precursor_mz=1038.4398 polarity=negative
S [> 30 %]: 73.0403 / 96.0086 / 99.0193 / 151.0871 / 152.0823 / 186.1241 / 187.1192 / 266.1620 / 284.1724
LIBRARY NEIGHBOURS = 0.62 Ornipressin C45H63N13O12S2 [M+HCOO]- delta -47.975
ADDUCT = [M+HCOO]-
FORMULA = C43H67N11O12S2
CLASS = Carboxylic acids and derivatives / Amino acids, peptides, and analogues
NP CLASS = Amino acids and Peptides / Oligopeptides
SMILES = CCOc1ccc(CC2NC(=O)CCSSCC(C(=O)N3CCCC3C(=O)NC(CCCN)C(=O)NCC(N)=O)NC(=O)C(CC(N)=O)NC(=O)C(C(C)O)NC(=O)C(C(C)CC)NC2=O)cc1
NAME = Atosiban
INSTRUMENT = Orbitrap ID-X
COLLISION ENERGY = NCE 60%
